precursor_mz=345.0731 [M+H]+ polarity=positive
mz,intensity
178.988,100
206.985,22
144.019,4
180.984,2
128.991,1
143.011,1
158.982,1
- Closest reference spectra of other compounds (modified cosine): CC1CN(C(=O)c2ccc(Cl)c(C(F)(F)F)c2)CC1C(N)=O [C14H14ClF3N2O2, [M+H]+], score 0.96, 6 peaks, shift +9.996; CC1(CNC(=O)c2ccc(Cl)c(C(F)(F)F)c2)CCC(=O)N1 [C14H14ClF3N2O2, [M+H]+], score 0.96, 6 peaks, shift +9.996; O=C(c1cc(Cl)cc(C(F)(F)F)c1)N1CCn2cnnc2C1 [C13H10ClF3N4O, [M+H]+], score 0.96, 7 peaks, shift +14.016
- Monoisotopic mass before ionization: 344.0652
- State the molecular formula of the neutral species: C14H12ClF3N4O
- Key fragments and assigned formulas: 178.988 C7H3ClF3+
- Please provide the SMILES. n1ncn(C2CC2)c1CNC(=O)c1cc(Cl)cc(C(F)(F)F)c1
- MS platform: Bruker timsTOF Pro 2
- Which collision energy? 60 eV
- Collision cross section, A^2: 180.6
